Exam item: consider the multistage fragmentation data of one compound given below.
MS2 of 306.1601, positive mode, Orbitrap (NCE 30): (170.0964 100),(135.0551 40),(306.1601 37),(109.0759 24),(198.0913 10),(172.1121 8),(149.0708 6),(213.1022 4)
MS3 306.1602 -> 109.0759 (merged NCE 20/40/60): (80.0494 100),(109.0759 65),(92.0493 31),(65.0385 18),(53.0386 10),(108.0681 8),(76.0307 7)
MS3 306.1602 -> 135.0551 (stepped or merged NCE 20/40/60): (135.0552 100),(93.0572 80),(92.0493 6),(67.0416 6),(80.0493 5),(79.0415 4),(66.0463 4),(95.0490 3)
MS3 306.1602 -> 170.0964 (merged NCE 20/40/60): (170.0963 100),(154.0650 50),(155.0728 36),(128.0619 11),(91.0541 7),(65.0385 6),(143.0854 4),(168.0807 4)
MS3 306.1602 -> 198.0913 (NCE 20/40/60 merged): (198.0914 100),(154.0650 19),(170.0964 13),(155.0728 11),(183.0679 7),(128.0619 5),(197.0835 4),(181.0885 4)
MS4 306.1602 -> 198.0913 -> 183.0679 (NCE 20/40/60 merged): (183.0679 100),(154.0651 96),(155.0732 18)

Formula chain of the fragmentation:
C19H20N3O+ -(C13H11NO)-> C6H9N2+
C19H20N3O+ -(C12H13N)-> C7H7N2O+
C19H20N3O+ -(C7H8N2O)-> C12H12N+
C19H20N3O+ -(C6H8N2)-> C13H12NO+ -(CH3)-> C12H9NO+
Which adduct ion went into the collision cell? [M+H]+. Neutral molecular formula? C19H19N3O. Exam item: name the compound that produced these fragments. 2-[1-(4-METHYLPHENYL)-1H-PYRROL-2-YL]-N-[(PYRIDIN-4-YL)METHYL]ACETAMIDE. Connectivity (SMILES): Cc1ccc(-n2cccc2CC(=O)NCc2ccncc2)cc1.
